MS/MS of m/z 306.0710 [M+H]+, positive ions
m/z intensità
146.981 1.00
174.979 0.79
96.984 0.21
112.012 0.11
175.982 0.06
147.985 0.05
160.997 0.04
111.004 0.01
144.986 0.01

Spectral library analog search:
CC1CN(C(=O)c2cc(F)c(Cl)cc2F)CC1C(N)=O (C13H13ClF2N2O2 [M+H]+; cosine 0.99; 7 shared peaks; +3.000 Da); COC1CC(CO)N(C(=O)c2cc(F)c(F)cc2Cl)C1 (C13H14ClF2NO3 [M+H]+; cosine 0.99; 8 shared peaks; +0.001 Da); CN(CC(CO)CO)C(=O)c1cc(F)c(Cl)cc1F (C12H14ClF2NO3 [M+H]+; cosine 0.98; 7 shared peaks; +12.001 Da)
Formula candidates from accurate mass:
C14H9F6N (-0.6 ppm), C13H14ClF2NO3 (+2.3 ppm), C12H14F2NO4P (+2.9 ppm); 57 CHNOPSFCl formulas within 10 ppm
State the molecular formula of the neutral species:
C13H14ClF2NO3
Anyone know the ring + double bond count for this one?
6
Please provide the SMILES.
c1c(F)c(C(=O)N2CC(OC)CC2CO)cc(F)c1Cl
MS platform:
Bruker timsTOF Pro 2
Collision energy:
60 eV
Collision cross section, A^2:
161.9
